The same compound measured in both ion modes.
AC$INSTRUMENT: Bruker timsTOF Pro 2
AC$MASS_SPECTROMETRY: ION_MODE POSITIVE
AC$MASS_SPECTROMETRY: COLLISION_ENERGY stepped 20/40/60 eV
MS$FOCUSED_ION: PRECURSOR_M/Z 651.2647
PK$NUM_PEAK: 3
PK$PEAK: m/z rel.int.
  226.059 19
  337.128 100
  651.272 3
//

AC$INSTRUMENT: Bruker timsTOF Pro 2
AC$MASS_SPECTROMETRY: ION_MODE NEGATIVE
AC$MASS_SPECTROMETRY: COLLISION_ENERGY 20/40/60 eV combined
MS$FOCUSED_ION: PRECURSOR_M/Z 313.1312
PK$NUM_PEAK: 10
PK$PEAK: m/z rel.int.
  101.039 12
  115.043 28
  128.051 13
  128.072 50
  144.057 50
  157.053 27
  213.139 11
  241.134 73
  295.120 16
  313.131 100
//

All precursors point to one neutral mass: 314.1377 from 651.2647 as [2M+Na]+; 314.1385 from 313.1312 as [M-H]-.
1. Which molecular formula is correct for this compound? C16H18N4O3
2. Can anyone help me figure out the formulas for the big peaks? from the [M-H]- precursor, 295.120 C16H15N4O2-; 144.057 C8H6N3-; 128.072 C6H10NO2-
3. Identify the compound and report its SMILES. C1CCCC(C(=O)O)N1C(=O)Cn1cc(-c2ccccc2)nn1
4. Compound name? (2R)-1-[2-(4-phenyl-1H-1,2,3-triazol-1-yl)acetyl]piperidine-2-carboxylic acid
